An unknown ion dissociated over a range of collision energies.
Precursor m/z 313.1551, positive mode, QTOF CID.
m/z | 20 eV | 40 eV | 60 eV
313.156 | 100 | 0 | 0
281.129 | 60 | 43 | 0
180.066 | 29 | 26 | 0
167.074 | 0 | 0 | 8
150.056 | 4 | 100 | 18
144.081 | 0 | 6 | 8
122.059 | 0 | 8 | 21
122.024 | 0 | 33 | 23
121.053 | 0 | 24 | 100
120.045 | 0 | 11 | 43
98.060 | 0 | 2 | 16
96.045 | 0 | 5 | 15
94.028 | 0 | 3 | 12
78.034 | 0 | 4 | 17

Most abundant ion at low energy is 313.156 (C18H21N2O3+); at high energy it is 121.053 (C7H7NO+).
1. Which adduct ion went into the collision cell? [M+H]+
2. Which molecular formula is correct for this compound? C18H20N2O3
3. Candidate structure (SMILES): COCCn1cc(C(=O)N2c3ccccc3CC2C)ccc1=O
